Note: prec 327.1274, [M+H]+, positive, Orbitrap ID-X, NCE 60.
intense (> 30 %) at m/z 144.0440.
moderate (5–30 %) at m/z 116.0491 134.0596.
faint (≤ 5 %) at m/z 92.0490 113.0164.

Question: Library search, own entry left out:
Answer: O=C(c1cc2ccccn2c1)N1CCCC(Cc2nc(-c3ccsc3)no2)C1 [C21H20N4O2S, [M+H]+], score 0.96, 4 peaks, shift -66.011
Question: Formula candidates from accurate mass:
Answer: C17H18N4OS (0.0 ppm), C9H20ClFN8S (-0.9 ppm), C18H24Cl2O (-0.9 ppm), C16H20ClFN2O2 (+1.2 ppm), C15H25Cl2FO2 (-4.4 ppm); 25 CHNOPSFCl formulas within 5 ppm
Question: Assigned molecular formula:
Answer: C17H18N4OS
Question: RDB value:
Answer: 11
Question: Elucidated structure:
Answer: c12cc[nH]c1cc(C(=O)NC1CCN(c3nccs3)CC1)cc2
